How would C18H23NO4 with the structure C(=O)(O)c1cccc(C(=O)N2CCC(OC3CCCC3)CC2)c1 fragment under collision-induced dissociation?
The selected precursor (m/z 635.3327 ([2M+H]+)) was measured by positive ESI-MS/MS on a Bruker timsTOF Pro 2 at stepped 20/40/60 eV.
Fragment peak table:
+++ (> 30 %)	149.024 [C8H5O3+], 232.098 [C13H14NO3+], 318.171 [C18H24NO4+]
++ (5–30 %)	250.108 [C13H16NO4+]
Ion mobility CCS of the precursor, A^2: 267.3
